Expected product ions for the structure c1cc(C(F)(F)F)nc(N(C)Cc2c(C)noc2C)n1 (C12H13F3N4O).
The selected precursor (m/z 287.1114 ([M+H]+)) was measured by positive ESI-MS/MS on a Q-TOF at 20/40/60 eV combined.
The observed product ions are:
68.0504 7 C4H6N+
82.0660 11 C5H8N+
110.0606 39 C6H8NO+
158.0531 8
178.0596 28 C6H7F3N3+
190.0592 100 C7H7F3N3+
246.0854 11
287.1119 62 C12H14F3N4O+
